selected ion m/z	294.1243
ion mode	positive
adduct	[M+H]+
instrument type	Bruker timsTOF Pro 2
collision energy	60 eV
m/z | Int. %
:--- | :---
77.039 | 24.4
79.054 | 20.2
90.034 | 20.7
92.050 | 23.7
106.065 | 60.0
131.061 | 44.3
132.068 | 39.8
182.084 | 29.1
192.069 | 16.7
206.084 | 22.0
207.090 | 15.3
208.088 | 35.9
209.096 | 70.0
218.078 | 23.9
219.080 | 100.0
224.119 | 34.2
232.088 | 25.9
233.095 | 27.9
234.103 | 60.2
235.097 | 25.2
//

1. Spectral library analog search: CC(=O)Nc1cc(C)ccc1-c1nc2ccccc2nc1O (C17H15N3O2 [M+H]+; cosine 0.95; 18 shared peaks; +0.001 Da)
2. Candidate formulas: C9H17ClFN7O (+1.1 ppm), C17H15N3O2 (+2.0 ppm), C9H16F5N3O2 (+2.6 ppm); 27 CHNOPSFCl formulas within 10 ppm
3. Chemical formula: C17H15N3O2
4. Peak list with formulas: 234.103 C15H12N3+; 224.119 C14H14N3+; 208.088 C13H10N3+; 131.061 C8H7N2+; 106.065 C7H8N+
5. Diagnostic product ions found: 77.039 = phenyl
6. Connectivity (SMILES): CC(=O)Nc1c(C)cccc1-c1nc2ccccc2nc1O
